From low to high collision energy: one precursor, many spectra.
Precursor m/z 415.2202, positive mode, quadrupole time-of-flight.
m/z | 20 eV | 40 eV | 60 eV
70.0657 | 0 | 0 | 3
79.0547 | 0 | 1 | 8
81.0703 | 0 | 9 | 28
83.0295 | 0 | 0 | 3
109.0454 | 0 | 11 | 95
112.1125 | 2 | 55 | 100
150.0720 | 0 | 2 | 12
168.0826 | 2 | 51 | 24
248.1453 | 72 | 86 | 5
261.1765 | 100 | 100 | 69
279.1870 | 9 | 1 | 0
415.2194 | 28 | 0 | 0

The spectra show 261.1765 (C16H22FN2+) as the strongest signal at low energy, with 112.1125 (C7H14N+) taking its place at high energy.
Question: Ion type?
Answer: [M+H]+
Question: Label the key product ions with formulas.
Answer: 261.1765 C16H22FN2+, 112.1125 C7H14N+, 109.0454 C7H6F+, 81.0703 C6H9+
Question: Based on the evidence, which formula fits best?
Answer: C24H28F2N2O2
Question: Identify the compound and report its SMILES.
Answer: CN(C(=O)Cc1cccc(F)c1)C1CCCCC1N(C)C(=O)Cc1cccc(F)c1
